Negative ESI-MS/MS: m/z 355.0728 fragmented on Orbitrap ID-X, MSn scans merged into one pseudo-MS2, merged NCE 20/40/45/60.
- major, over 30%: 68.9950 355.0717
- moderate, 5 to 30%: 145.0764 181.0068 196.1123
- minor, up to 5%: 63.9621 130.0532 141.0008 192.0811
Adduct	[M-H]-
Candidate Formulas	C16H15F3N2O2S (-1.6 ppm), C19H14F2N2OS (+1.6 ppm), C12H18ClFN2O7 (+4.0 ppm), C7H14F5N6O3P (+4.4 ppm); 67 CHNOPSFCl formulas within 5 ppm
Formula	C16H15F3N2O2S
Precursor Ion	C16H14F3N2O2S-
Fragments	181.0068 C7H5N2O2S-, 145.0764 C9H9N2-, 68.9950 CF3-
Rdbe	9
Smiles	CCc1ccccc1NC(=NS(=O)(=O)c1ccccc1)C(F)(F)F
